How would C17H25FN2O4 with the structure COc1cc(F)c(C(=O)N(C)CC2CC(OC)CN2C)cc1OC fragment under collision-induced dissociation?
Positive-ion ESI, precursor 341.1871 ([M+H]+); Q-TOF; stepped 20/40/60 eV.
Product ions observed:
ProductMz = 77.040,94.066,96.082,112.033,128.108,139.020,140.028,155.051,183.046,309.162,341.188
height = 2,3,11,3,41,3,7,4,54,4,100
